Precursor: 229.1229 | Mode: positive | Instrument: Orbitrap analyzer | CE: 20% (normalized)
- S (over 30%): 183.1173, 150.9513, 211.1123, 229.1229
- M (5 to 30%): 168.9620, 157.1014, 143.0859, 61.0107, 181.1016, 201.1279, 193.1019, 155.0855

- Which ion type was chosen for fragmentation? [M+H-2H2O]+
- Formula: C15H20O4
- Molecular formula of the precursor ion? C15H17O2+
- What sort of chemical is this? Prenol lipids / Diterpenoids
- Natural-product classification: Terpenoids > Sesquiterpenoids
- Which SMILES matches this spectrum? C=CC1(C)CC(O)C2C(=C)C(=O)OC2C1C(=C)CO
- Which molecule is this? Dehydromelitensin
